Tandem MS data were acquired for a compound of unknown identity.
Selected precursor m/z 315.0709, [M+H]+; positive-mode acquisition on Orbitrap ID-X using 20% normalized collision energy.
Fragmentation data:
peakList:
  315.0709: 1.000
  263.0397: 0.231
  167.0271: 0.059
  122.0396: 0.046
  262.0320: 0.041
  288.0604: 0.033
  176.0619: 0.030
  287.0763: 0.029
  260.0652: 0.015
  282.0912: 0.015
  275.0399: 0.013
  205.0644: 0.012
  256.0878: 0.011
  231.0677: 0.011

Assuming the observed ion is [M+H]+, M is 315.0709 - 1.0073 = 314.0636 Da.
With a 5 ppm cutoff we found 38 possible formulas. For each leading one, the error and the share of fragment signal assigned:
C8H19N4O3PS2 0.0 ppm, 89%
C15H11FN4OS -0.4 ppm, 100%
C12H12F2N4O2S -4.1 ppm, 90%
C15H11FN4OS was retained as the molecular formula: -0.4 ppm, RDBE 12, best fragment agreement.
Peak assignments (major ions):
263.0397 C11H8FN4OS+, loss of C4H4
262.0320 C11H7FN4OS+, loss of C4H5
Matched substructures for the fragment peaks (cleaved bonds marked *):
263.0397 *Sc1nnc2c(=O)n(-c3ccc(F)cc3)ccn12
262.0320 *Sc1nnc2c(=O)n(-c3ccc(F)cc3)ccn12
Result: 3-(but-2-yn-1-ylsulfanyl)-7-(4-fluorophenyl)-7H,8H-[1,2,4]triazolo[4,3-a]pyrazin-8-one | C15H11FN4OS | CC#CCSc1nnc2c(=O)n(-c3ccc(F)cc3)ccn12
